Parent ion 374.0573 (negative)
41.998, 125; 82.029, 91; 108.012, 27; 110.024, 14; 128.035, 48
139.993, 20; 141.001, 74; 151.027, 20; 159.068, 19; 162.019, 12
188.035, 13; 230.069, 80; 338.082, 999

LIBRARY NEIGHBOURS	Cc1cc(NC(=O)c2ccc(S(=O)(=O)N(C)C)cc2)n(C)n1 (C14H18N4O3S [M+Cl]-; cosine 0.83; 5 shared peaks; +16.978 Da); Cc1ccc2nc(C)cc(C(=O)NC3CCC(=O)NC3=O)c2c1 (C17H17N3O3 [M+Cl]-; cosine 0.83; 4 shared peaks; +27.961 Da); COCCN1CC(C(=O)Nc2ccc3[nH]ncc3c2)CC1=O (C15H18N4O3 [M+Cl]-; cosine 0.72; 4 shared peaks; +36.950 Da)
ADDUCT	[M+Cl]-
FORMULA	C14H17N3O5S
SMILES	CN(C)S(=O)(=O)c1ccc(C(=O)NC2CCC(=O)NC2=O)cc1
INSTRUMENT	Orbitrap ID-X
COLLISION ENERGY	merged NCE 15/20/60
